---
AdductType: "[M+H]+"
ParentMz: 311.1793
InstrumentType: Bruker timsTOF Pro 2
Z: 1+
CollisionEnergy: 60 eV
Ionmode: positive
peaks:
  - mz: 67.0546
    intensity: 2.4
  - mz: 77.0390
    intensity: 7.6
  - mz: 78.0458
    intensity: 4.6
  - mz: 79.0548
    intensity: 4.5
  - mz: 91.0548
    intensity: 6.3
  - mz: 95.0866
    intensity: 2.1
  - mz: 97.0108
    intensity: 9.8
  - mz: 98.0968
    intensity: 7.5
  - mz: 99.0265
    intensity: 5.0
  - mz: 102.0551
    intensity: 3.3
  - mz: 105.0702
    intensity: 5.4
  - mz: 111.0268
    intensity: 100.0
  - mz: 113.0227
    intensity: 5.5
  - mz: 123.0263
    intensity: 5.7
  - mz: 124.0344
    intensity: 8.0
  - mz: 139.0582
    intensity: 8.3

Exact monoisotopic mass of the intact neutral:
310.1715
Formula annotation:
C16H26N2O2S
Which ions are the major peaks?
139.0582 C8H11S+, 111.0268 C6H7S+, 97.0108 C5H5S+
Q: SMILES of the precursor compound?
CCC(NC(=O)N1CCCC(OC)CC1)c1csc(C)c1
